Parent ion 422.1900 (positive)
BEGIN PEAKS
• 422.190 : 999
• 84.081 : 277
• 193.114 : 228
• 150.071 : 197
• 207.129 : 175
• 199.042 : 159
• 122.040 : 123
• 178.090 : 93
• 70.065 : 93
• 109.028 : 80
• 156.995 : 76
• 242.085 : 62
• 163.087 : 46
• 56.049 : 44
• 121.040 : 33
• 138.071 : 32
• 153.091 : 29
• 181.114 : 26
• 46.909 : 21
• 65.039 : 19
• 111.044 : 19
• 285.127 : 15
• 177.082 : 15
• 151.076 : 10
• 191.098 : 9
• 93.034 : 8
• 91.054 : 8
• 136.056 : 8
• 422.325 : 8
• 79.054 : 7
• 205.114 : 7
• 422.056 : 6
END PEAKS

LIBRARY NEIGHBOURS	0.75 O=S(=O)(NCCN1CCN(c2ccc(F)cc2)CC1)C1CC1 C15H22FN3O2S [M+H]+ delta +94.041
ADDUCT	[M+H]+
FORMULA	C21H28FN3O3S
FRAGMENTS	193.114 C11H14FN2+, 150.071 C9H9FN+, 84.081 C5H10N+
GROUPS	tertiary amine, aniline nitrogen, sulfonamide, benzene ring, piperazine, aryl fluoride
SMILES	CCCOc1ccc(S(=O)(=O)NCCN2CCN(c3ccc(F)cc3)CC2)cc1
INSTRUMENT	Orbitrap ID-X
COLLISION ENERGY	stepped or merged NCE 20/45/60
